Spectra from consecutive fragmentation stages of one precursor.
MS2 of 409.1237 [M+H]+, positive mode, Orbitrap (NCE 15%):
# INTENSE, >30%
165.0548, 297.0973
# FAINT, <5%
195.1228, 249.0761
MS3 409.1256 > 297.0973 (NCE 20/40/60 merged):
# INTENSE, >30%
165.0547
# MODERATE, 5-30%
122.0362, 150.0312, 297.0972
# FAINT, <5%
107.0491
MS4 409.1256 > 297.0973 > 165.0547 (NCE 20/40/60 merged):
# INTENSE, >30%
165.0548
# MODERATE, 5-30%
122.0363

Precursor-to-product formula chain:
C18H21N2O9+ -(C4H4N2O2)-> C14H17O7+ -(C5H8O4)-> C9H9O3+
1. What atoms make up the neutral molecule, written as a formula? C18H20N2O9
2. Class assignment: Pyrimidine nucleosides
3. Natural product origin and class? Carbohydrates / Nucleosides / Pyrimidine nucleos(t)ides
4. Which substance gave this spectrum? Kipukasin H
5. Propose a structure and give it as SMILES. COc1cc(O)cc(C)c1C(=O)OC1C(O)C(CO)OC1n1ccc(=O)[nH]c1=O
